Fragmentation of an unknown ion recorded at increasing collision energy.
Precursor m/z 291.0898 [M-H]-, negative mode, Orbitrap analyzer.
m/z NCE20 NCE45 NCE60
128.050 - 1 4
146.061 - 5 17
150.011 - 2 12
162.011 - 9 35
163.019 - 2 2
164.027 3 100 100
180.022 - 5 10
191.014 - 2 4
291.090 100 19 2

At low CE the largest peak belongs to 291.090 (C15H16ClN2O2-); by high CE, 164.027 (C9H7ClN-) is largest.
{"fragments": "164.027 C9H7ClN-; 162.011 C9H5ClN-; 150.011 C8H5ClN-", "formula": "C15H17ClN2O2", "smiles": "c1cc(Cl)cc2[nH]cc(CC(=O)NCC3CCOC3)c12"}
